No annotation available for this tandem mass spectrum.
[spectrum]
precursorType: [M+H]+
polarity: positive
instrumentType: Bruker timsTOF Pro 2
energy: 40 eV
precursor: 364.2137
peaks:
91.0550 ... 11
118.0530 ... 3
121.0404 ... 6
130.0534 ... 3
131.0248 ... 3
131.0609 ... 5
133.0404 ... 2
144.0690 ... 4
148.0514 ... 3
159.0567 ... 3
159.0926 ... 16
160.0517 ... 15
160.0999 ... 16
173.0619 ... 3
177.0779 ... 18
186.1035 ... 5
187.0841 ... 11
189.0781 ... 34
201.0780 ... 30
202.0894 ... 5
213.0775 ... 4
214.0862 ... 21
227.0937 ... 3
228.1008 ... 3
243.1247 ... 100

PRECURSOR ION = C21H26N5O+
FRAGMENTS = 243.1247 C13H15N4O+, 201.0780 C10H9N4O+, 189.0781 C9H9N4O+
FORMULA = C21H25N5O
RDBE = 12
SMILES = Cc1noc(-c2cccnc2NCC(C2CC2)N(C)Cc2ccccc2)n1
